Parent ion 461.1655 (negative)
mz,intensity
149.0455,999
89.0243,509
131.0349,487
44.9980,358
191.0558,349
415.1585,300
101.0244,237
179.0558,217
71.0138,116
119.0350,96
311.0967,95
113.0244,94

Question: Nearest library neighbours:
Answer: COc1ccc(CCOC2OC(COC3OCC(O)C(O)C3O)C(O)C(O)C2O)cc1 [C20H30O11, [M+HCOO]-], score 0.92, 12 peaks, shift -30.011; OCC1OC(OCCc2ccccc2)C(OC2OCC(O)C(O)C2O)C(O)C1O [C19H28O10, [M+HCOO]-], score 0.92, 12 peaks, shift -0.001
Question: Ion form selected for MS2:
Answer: [M+HCOO]-
Question: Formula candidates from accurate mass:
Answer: C19H28O10 (-2.3 ppm), C21H30F2O2S2 (+4.2 ppm), C25H25N2O2P (+4.6 ppm); 75 CHNOPSFCl formulas within 5 ppm
Question: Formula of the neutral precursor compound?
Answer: C19H28O10
Question: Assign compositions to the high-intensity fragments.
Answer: 415.1585 C19H27O10-, 191.0558 C7H11O6-, 179.0558 C6H11O6-, 149.0455 C5H9O5-, 131.0349 C5H7O4-, 101.0244 C4H5O3-, 89.0243 C3H5O3-, 44.9980 CHO2-
Question: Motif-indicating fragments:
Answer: 113.0244 = hexuronic-acid or hexose ring fragment
Question: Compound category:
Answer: Carbohydrates and carbohydrate conjugates
Question: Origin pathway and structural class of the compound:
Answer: Shikimates and Phenylpropanoids / Phenylethanoids (C6-C2) / Phenylethanoids
Question: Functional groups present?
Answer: alcohol; glycoside; benzene ring
Question: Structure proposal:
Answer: OC1COC(OCC2OC(OCCc3ccccc3)C(O)C(O)C2O)C(O)C1O
Question: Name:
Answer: 2-Phenylethyl beta-primeveroside
Question: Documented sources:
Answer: Rhodiola sacra, Rhodiola chrysanthemifolia, Helichrysum arenarium, Camellia sinensis and others
Question: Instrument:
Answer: Orbitrap ID-X
Question: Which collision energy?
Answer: NCE 20
